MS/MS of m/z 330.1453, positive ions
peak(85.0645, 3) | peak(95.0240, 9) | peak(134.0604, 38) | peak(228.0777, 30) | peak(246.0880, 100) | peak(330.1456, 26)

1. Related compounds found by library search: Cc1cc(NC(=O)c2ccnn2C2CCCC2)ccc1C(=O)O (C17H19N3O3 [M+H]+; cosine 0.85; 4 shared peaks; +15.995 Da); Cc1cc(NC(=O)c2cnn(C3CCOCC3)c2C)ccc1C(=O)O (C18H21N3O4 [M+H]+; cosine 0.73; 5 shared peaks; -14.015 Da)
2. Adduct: [M+H]+
3. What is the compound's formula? C17H19N3O4
4. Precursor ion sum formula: C17H20N3O4+
5. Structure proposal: Cc1ccc(NC(=O)c2ccn(C3CCOCC3)n2)cc1C(=O)O
6. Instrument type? Bruker timsTOF Pro 2
7. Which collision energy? 20 eV
8. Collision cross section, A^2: 178.7
